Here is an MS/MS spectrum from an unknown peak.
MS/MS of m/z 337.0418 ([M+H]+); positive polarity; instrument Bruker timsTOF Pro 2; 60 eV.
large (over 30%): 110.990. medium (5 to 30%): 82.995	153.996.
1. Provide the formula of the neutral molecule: C15H13ClN2O3S
2. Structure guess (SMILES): CC1CN(C(=O)c2ccc(C(N)=O)s2)c2cccc(Cl)c2O1
